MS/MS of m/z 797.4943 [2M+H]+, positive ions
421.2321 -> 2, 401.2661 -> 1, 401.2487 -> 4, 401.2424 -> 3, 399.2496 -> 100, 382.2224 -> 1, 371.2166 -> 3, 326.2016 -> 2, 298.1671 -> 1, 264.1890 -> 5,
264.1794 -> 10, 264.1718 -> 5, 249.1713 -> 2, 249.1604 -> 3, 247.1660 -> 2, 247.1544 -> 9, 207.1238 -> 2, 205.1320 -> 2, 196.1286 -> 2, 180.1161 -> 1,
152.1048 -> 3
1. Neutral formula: C21H30N6O2
2. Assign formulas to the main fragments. 399.2496 C21H31N6O2+, 247.1544 C13H19N4O+
3. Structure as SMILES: COc1cc(C(C)NC2CCN(c3nc(C(=O)N(C)C)nc(C)c3C)C2)ccn1
4. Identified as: 4-[(3R)-3-{[1-(2-methoxypyridin-4-yl)ethyl]amino}pyrrolidin-1-yl]-N,N,5,6-tetramethylpyrimidine-2-carboxamide
5. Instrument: Bruker timsTOF Pro 2
6. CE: 60 eV
